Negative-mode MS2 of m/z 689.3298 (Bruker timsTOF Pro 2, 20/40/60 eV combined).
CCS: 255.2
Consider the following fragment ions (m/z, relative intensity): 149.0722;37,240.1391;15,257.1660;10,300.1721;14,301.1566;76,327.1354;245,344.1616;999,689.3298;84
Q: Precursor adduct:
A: [2M-H]-
Q: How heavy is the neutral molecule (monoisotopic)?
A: 345.1689
Q: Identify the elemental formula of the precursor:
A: C36H45N6O8-
Q: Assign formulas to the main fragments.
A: 344.1616 C18H22N3O4-; 327.1354 C18H19N2O4-; 301.1566 C17H21N2O3-; 149.0722 C8H9N2O-
Q: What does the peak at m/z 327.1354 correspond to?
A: C18H19N2O4-
Q: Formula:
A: C18H23N3O4
Q: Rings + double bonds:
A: 9
Q: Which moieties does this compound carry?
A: carboxylic acid; amide; urea; benzene ring; pyrrolidine
Q: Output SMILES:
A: NC(=O)NCc1ccc(C(=O)N2C(C(=O)O)CC3CCCCC32)cc1
